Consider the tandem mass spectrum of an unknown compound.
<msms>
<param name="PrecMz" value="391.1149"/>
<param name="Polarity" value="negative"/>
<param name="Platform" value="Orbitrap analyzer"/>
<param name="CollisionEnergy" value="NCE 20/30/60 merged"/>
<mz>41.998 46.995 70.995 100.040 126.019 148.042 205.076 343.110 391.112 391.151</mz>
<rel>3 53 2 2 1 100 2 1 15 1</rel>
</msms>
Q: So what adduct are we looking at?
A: [M-H]-
Q: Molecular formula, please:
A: C19H24N2O3S2
Q: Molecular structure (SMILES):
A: CSCCC(NC(=O)Cc1csc(-c2ccc(C(C)C)cc2)n1)C(=O)O
